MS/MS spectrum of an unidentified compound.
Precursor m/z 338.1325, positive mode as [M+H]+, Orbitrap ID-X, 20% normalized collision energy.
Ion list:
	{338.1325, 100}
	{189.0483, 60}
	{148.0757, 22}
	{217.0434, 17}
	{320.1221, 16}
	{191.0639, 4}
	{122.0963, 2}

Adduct [M+H]+ -> M = 338.1325 - 1.0073 = 337.1252 Da
Neutral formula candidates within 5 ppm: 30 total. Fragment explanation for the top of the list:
C13H18F3N3O4 +0.8 ppm, 100%
C19H19N3OS +1.0 ppm, 100%
C11H15N9O4 +1.6 ppm, 100%
C18H21ClFNO2 +2.2 ppm, 100%
Fragments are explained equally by C19H19N3OS and C11H15N9O4; identified formula C19H19N3OS (+1.0 ppm, RDBE 12).
Here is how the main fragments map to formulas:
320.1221 C19H18N3S+, loss of water (H2O)
217.0434 C11H9N2OS+, loss of C8H11N
191.0639 C10H11N2S+, loss of C9H9NO
189.0483 C10H9N2S+, loss of C9H11NO
148.0757 C9H10NO+, loss of C10H10N2S
Cleaved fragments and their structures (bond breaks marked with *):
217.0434 *C(=O)Cc1csc(Nc2ccccc2)n1
191.0639 *Cc1csc(Nc2ccccc2)n1
189.0483 *Cc1csc(Nc2ccccc2)n1
148.0757 *C(=O)Nc1cccc(C)c1C
Candidate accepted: Cc1cccc(NC(=O)Cc2csc(Nc3ccccc3)n2)c1C, C19H19N3OS.
